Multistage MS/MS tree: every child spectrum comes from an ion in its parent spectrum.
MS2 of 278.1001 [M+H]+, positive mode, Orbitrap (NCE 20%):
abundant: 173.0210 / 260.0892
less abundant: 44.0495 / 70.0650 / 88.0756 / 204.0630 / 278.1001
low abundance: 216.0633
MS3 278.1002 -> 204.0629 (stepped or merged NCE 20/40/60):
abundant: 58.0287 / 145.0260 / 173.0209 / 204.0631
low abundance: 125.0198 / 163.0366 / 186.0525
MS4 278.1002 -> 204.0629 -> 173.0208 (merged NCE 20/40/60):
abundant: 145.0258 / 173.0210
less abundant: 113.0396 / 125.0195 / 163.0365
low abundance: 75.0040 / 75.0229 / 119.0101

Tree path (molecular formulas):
C12H15F3NO3+ -(C3H6O2)-> C9H9F3NO+ -(CH5N)-> C8H4F3O+
1. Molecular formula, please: C12H14F3NO3
2. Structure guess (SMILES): C(O)(CO)CN(C)C(=O)c1ccc(C(F)F)c(F)c1
